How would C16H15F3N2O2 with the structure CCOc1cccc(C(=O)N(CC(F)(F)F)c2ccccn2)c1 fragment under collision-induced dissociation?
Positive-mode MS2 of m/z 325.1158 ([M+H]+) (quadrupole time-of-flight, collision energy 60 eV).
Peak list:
202.048:9[C9H7F3NO+] 173.045:3[C8H6F3N+] 149.062:28 139.075:2 121.065:65[C8H9O+] 121.029:31[C7H5O2+] 120.044:11[C7H6NO+] 119.037:9[C7H5NO+] 103.055:9[C8H7+] 93.070:4[C7H9+] 93.034:65[C6H5O+] 92.026:16[C6H4O+] 91.055:69[C7H7+] 83.011:2[C2H2F3+] 77.039:100 65.039:17
